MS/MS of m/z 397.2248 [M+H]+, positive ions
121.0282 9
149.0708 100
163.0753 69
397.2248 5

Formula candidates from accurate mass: C15H34ClN6O2P (+1.5 ppm), C13H30FN8O3P (+3.2 ppm), C22H28N4O3 (+3.5 ppm), C18H33FO8 (+4.0 ppm); 29 CHNOPSFCl formulas within 5 ppm
Determine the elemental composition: C22H28N4O3
What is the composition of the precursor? C22H29N4O3+
Structural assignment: CC(C)Oc1ccc(C(=O)N2CCN(C(=O)c3cnn4c3CCCC4)CC2)cc1
Instrument: Orbitrap ID-X
Collision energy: 20% (normalized)
